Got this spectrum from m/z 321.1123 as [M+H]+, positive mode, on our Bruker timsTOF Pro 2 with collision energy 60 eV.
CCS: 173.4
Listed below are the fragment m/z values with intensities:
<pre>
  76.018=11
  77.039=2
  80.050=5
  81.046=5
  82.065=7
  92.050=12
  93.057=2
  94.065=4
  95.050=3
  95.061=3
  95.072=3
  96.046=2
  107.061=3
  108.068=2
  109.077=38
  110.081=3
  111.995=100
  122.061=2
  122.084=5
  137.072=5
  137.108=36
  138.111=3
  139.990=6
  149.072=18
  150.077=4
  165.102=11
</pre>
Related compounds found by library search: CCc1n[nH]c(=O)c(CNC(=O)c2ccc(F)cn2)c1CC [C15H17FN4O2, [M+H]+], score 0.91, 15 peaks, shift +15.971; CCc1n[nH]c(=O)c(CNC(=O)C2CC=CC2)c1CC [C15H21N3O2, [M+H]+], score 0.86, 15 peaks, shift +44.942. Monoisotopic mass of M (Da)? 320.1040. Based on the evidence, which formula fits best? C15H17ClN4O2. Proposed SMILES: CCc1n[nH]c(=O)c(CNC(=O)c2ncccc2Cl)c1CC. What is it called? 3-chloro-N-[(5,6-diethyl-3-oxo-2,3-dihydropyridazin-4-yl)methyl]pyridine-2-carboxamide.
